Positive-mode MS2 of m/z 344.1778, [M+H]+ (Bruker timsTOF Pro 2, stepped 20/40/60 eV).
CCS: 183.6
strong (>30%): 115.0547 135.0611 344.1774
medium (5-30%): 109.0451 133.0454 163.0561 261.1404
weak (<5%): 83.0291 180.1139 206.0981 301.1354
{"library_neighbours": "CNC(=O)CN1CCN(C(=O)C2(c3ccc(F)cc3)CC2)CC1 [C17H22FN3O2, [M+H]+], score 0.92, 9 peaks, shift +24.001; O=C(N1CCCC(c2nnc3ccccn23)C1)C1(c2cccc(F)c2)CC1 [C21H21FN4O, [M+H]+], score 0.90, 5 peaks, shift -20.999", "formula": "C19H22FN3O2", "diagnostic_ions": "109.0451 = fluorobenzyl", "rdbe": "10", "smiles": "Cc1cc(CN2CCN(C(=O)C3(c4ccc(F)cc4)CC3)CC2)no1"}
